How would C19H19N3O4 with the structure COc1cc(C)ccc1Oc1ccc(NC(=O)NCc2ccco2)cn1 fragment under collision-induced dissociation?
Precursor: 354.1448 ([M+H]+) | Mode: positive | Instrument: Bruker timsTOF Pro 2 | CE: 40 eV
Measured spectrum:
91.055 (4, C7H7+), 109.041 (5, C5H5N2O+), 121.066 (8, C8H9O+), 122.073 (55), 214.075 (3, C12H10N2O2+), 225.067 (29, C13H9N2O2+), 242.069 (10), 257.092 (100, C14H13N2O3+)
Ion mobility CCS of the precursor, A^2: 191.8
